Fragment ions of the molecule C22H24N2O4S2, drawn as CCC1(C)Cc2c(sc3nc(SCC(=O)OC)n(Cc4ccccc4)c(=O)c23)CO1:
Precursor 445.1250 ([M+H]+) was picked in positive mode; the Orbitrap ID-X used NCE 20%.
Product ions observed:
445.125 999
91.054 960
415.115 900
373.068 288
337.068 163
341.041 161
359.052 147
311.053 96
383.089 96
353.063 74
327.025 55
225.037 47
305.042 45
297.036 44
413.099 40
